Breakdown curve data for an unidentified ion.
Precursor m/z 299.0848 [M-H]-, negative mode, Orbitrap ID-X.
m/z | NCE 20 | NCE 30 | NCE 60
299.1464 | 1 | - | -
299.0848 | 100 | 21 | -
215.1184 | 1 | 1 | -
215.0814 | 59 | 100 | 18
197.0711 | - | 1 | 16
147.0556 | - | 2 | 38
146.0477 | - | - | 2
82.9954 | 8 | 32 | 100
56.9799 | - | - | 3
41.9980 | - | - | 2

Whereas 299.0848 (C16H15N2O2S-) is the most intense fragment under gentle conditions, 82.9954 (C4H3S-) prevails under harsh ones.
1. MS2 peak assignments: 197.0711 C12H9N2O-; 147.0556 C8H7N2O-; 82.9954 C4H3S-
2. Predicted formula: C16H16N2O2S
3. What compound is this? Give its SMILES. C(=O)(Nc1cccc(NC(=O)C2CC2)c1C)c1cccs1
